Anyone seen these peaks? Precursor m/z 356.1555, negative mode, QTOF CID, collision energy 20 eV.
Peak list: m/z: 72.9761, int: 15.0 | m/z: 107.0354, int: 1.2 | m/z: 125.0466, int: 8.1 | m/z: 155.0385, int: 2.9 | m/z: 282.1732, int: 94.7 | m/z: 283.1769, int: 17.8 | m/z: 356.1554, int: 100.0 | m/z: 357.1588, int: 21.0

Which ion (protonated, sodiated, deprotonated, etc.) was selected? [M-H]-
Mass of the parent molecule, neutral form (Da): 357.1623
Annotate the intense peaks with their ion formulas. 72.9761 C2HOS-
Which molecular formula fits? C18H23N5OS
Proposed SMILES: CC(NC(=O)CSc1nc(N)cc(N)n1)c1ccc2c(c1)CCCC2
